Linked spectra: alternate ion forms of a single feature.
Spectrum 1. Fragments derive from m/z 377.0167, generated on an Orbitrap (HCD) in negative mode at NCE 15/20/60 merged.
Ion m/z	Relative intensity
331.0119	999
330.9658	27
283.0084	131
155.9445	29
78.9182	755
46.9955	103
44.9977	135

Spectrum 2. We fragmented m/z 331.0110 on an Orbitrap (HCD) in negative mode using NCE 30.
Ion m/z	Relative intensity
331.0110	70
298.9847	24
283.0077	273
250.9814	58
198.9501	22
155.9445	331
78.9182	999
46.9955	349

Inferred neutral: 332.0185 from 377.0167 as [M+HCOO]-; 332.0183 from 331.0110 as [M-H]-
FORMULA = C12H17BrN2O2S
FRAGMENTS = from the [M-H]- precursor, 283.0077 C11H12BrN2O2-; 250.9814 C10H8BrN2O-; 155.9445 C5H3BrN-; 78.9182 Br-; 46.9955 CH3S-
SMILES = COC(CCSC)CNC(=O)c1cncc(Br)c1
